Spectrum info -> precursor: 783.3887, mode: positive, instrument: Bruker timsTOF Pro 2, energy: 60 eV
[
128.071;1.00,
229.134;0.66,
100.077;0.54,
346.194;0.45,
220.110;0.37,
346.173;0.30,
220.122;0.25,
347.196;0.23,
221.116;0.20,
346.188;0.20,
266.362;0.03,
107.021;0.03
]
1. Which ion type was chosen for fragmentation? [2M+H]+
2. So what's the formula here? C23H25N3O3
3. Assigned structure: O=C(CN1CCCC1C(=O)O)NCC(c1ccccc1)c1c[nH]c2ccccc12
4. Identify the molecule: 1-({[2-(1H-indol-3-yl)-2-phenylethyl]carbamoyl}methyl)pyrrolidine-2-carboxylic acid
